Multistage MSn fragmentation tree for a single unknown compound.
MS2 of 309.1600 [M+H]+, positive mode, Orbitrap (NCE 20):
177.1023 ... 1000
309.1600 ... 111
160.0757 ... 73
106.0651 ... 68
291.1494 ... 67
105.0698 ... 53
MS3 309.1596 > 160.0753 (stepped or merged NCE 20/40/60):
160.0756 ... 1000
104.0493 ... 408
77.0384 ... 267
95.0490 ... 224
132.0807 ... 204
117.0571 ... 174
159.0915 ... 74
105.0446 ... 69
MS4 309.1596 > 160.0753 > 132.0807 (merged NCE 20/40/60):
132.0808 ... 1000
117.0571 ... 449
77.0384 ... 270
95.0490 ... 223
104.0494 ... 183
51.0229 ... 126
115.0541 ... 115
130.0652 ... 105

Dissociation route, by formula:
C19H21N2O2+ -(C9H11NO)-> C10H10NO+ -(CO)-> C9H10N+
formula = C19H20N2O2
smiles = Cc1ccccc1CC(=O)NC1CCN(c2ccccc2)C1=O
